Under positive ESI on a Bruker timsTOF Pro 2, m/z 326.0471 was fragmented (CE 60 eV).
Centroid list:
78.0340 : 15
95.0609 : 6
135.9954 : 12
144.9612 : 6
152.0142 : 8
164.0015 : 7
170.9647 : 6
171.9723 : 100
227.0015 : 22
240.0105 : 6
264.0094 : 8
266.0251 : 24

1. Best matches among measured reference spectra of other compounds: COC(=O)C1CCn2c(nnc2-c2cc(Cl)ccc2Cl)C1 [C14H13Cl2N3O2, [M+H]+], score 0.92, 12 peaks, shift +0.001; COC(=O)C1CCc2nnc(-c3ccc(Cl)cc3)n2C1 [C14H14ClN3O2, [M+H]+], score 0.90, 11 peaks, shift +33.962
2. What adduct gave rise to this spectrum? [M+H]+
3. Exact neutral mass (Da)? 325.0385
4. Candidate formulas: C14H13Cl2N3O2 (+4.1 ppm), C8H11F4NO8 (-6.9 ppm), C9H13Cl2F4N3O (+8.1 ppm), C7H18ClFN3O4PS (-9.2 ppm); 84 CHNOPSFCl formulas within 10 ppm
5. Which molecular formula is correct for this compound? C14H13Cl2N3O2
6. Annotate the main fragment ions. 266.0251 C12H10Cl2N3+; 264.0094 C12H8Cl2N3+; 240.0105 C10H8Cl2N3+; 144.9612 C6H3Cl2+
7. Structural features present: ester, methoxy, benzene ring, aryl chloride
8. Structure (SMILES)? COC(=O)C1CCc2nnc(-c3cc(Cl)ccc3Cl)n2C1
